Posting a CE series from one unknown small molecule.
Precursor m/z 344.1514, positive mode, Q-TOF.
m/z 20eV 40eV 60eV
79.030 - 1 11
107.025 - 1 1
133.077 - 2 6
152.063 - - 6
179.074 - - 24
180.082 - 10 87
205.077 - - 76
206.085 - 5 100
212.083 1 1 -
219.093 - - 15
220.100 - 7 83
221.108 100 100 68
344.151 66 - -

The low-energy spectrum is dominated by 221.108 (C15H13N2+), the high-energy spectrum by 206.085 (C14H10N2+).
Ionized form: [M+H]+
Peak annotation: 221.108 C15H13N2+, 220.100 C15H12N2+, 219.093 C15H11N2+, 206.085 C14H10N2+, 205.077 C14H9N2+, 79.030 C4H3N2+
Composition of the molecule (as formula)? C20H17N5O
Output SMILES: Cn1c(C(NC(=O)c2cnccn2)c2ccccc2)nc2ccccc21
